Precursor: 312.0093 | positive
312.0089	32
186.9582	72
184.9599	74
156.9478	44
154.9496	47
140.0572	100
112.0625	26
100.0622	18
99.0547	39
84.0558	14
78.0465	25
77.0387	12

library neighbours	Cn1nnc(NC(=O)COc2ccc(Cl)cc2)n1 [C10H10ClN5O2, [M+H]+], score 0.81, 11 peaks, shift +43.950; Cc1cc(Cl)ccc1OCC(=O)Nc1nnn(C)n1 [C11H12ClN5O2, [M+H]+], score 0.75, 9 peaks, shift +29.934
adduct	[M+H]+
formula	C10H10BrN5O2
fragments	184.9599 C7H6BrO+, 154.9496 C6H4Br+, 140.0572 C4H6N5O+, 112.0625 C3H6N5+, 100.0622 C2H6N5+, 78.0465 C6H6+, 77.0387 C6H5+
smiles	Cn1nnc(NC(=O)COc2ccc(Br)cc2)n1
instrument	Bruker timsTOF Pro 2
collision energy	stepped 20/40/60 eV
ccs	164.5
